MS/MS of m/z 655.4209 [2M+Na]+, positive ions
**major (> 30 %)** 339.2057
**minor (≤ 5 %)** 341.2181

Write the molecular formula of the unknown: C19H28N2O2
Instrument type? Bruker timsTOF Pro 2
Collision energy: 60 eV
CCS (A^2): 276.1
